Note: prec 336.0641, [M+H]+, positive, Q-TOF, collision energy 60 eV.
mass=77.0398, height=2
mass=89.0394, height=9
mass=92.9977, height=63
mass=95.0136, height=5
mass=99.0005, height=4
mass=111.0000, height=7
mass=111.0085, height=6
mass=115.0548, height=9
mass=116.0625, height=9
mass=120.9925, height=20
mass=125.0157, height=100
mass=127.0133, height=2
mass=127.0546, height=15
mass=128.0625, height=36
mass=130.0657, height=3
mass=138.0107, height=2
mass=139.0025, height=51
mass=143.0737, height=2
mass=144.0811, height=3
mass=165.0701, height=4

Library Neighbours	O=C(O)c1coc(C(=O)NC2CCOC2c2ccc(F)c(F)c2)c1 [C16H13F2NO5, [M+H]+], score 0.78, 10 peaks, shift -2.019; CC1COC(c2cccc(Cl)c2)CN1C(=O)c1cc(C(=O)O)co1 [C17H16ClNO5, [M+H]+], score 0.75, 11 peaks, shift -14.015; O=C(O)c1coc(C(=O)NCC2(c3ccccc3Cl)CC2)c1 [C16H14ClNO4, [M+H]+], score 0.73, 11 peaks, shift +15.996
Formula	C16H14ClNO5
Precursor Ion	C16H15ClNO5+
Fragments	139.0025 C6H3O4+; 128.0625 C10H8+; 127.0546 C10H7+; 125.0157 C7H6Cl+; 120.9925 C6HO3+; 116.0625 C9H8+; 92.9977 C5HO2+; 89.0394 C7H5+
Rdbe	10
Smiles	C1(c2ccc(Cl)cc2)OCCC1NC(=O)c1cc(C(=O)O)co1
